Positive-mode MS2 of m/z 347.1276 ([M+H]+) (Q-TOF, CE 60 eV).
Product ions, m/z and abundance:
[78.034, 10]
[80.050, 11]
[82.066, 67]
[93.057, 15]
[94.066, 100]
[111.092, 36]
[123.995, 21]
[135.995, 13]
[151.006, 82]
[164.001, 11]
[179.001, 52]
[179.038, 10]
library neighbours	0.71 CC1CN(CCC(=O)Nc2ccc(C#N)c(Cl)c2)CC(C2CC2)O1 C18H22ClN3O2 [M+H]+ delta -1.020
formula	C17H19ClN4O2
fragments	179.001 C8H4ClN2O+, 151.006 C7H4ClN2+, 135.995 C7H3ClN+, 123.995 C6H3ClN+, 111.092 C6H11N2+, 94.066 C6H8N+, 93.057 C6H7N+, 82.066 C5H8N+
smiles	N#Cc1ccc(NC(=O)CCN2C3CCC2CC(=O)NC3)cc1Cl
